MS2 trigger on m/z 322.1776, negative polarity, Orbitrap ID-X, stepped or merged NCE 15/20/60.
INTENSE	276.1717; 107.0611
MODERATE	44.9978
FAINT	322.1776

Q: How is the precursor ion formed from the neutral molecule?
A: [M+HCOO]-
Q: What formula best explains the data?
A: C15H23N3O2
Q: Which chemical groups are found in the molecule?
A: urea, pyridine
Q: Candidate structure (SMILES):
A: CC1(C)CC(NC(=O)Nc2ccnc(C)c2)C(C)(C)O1
